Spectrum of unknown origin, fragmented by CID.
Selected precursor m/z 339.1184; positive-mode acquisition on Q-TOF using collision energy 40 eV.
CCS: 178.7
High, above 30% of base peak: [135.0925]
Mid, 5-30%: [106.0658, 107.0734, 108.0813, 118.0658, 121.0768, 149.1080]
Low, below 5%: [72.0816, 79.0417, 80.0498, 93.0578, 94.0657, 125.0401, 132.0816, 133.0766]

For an [M+H]+ ion, the uncharged species has mass 339.1184 - 1.0073 = 338.1111 Da.
Formula: C16H19FN2O3S, +3.2 ppm, RDBE 8 (one of 80 candidates at 10 ppm).
Here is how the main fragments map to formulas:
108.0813 C7H10N+, loss of C9H10FNO3S
107.0734 C7H9N+, loss of C9H11FNO3S
94.0657 C6H8N+, loss of C10H12FNO3S
93.0578 C6H7N+, loss of C10H13FNO3S
80.0498 C5H6N+, loss of C11H14FNO3S
The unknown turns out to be N-ethyl-4-fluoro-3-methoxy-N-[1-(pyridin-3-yl)ethyl]benzene-1-sulfonamide; its formula is C16H19FN2O3S and its SMILES is CCN(C(C)c1cccnc1)S(=O)(=O)c1ccc(F)c(OC)c1.
